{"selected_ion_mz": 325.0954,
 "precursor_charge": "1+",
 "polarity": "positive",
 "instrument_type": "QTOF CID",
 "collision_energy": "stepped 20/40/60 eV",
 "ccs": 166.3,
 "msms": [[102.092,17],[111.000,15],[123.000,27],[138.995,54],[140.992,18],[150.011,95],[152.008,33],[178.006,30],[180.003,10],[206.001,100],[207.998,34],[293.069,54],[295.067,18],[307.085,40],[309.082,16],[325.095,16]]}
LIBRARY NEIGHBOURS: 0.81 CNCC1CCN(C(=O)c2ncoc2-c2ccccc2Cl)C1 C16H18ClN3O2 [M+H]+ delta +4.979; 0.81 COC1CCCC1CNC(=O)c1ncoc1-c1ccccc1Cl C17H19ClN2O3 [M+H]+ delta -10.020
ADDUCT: [M+H]+
FORMULA: C15H17ClN2O4
SMILES: COCC(O)CN(C)C(=O)c1ncoc1-c1ccccc1Cl
